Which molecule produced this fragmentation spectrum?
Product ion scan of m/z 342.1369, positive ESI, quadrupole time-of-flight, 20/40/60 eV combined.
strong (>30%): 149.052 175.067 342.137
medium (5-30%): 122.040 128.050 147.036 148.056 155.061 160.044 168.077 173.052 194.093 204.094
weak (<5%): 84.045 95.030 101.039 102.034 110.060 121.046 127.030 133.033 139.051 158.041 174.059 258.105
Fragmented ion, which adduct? [M+H]+
Best-fit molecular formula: C17H16FN5O2
Molecular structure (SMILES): Cc1noc(C2CC(=O)N(C3CN(c4cccc(F)c4C#N)C3)C2)n1
What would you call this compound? 2-fluoro-6-{3-[4-(3-methyl-1,2,4-oxadiazol-5-yl)-2-oxopyrrolidin-1-yl]azetidin-1-yl}benzonitrile
